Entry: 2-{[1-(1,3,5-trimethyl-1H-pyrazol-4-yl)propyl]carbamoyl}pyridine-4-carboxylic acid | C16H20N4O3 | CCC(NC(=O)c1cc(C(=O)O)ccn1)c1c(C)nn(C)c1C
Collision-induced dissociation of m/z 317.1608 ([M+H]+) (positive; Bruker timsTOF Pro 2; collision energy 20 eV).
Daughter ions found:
STRONG	123.056 [C6H7N2O+] 151.124 [C9H15N2+]
MEDIUM	273.172 [C15H21N4O+] 317.161 [C16H21N4O3+]
WEAK	167.046 [C7H7N2O3+]
